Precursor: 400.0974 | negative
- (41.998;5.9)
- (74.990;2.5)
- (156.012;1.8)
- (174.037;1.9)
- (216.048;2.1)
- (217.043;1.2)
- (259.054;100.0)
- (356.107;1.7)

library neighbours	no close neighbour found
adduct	[M-H]-
candidate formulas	C19H19N3O5S (+0.3 ppm), C22H15F4NO2 (+2.0 ppm), C19H17ClFN5O2 (-2.0 ppm); 88 CHNOPSFCl formulas within 5 ppm
formula	C19H19N3O5S
precursor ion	C19H18N3O5S-
fragments	259.054 C13H11N2O2S-; 41.998 CNO-
diagnostic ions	41.998 = cyanate
class	Carboxylic acids and derivatives / Amino acids, peptides, and analogues
groups	carboxylic acid, amide, lactam, thioether, benzene ring
smiles	Cc1onc(-c2ccccc2)c1C(=O)NC1C(=O)N2C1SC(C)(C)C2C(=O)O
name	oxacillin
instrument	Orbitrap ID-X
collision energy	20% (normalized)
